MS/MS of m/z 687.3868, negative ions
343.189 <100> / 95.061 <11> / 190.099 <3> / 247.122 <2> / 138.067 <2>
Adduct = [2M-H]-
Formula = C17H24N6O2
Groups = amide, lactam, pyrazole
Smiles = Cc1[nH]nc(C(=O)NCC2CCC(=O)N(C)C2c2cnn(C)c2)c1C
Instrument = Bruker timsTOF Pro 2
Collision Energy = 60 eV
Ccs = 249.7
